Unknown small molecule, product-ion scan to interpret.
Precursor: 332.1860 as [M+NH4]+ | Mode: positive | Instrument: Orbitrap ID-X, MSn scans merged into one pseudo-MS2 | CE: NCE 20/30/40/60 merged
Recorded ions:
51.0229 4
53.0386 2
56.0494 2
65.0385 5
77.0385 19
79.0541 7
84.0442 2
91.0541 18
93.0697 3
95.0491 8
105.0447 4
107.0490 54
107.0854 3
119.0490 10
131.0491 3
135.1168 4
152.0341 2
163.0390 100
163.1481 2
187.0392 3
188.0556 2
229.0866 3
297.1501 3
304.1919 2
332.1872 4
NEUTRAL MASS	314.1518
FRAGMENTS	163.0390 C9H7O3+, 119.0490 C8H7O+, 77.0385 C6H5+
DIAGNOSTIC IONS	77.0385 = phenyl
FORMULA	C19H22O4
NP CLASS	Shikimates and Phenylpropanoids / Coumarins / Simple coumarins
SMILES	CC(C)=CC(O)CC(C)=CCOc1ccc2ccc(=O)oc2c1
NAME	Anisocoumarin h
MAIN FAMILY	Rutaceae
